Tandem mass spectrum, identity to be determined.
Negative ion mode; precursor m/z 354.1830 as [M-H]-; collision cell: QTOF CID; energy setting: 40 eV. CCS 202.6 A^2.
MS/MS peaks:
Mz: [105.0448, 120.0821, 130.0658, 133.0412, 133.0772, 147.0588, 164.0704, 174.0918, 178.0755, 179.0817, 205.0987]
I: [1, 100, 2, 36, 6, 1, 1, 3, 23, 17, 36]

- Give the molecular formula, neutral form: C20H25N3O3
- Name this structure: N-(2,5-dimethylphenyl)-2-{[4-(2-methoxyacetamido)phenyl]amino}propanamide
- Inferred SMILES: COCC(=O)Nc1ccc(NC(C)C(=O)Nc2cc(C)ccc2C)cc1
